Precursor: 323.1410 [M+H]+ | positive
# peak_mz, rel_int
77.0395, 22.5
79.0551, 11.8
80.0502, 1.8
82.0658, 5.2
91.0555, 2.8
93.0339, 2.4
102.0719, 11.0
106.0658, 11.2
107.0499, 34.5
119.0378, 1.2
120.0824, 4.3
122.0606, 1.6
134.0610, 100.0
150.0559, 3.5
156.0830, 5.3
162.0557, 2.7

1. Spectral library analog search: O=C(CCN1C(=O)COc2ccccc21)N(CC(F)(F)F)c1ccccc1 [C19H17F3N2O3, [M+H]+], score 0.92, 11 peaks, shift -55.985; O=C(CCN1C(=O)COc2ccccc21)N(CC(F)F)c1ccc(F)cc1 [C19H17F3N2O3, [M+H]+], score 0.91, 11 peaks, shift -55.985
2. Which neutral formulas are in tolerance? C13H20F2N2O5 (-0.9 ppm), C17H15FN6 (-1.5 ppm), C16H19FN2O4 (+2.6 ppm), C16H22ClF3O (+8.1 ppm); 47 CHNOPSFCl formulas within 10 ppm
3. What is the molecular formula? C16H19FN2O4
4. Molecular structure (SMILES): O=C1COc2ccccc2N1CCC(=O)N1CC(F)CC1CO
5. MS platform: Bruker timsTOF Pro 2
6. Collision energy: 60 eV
7. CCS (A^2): 172.4
